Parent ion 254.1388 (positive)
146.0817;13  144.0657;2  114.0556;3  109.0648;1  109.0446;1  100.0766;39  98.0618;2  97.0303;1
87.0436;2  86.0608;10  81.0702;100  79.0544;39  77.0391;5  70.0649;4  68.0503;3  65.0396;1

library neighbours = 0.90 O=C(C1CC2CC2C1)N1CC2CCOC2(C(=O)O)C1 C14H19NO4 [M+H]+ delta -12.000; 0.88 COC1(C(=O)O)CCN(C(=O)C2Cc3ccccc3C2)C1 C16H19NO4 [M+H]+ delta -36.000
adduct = [M+H]+
neutral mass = 253.1314
formula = C13H19NO4
fragments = 100.0766 C5H10NO+; 81.0702 C6H9+; 79.0544 C6H7+
diagnostic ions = 70.0649 = pyrrolinium (proline/pyrrolidine immonium)
smiles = COC1(C(=O)O)CCN(C(=O)C2CC3CC3C2)C1
instrument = Bruker timsTOF Pro 2
collision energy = 40 eV
ccs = 155.6
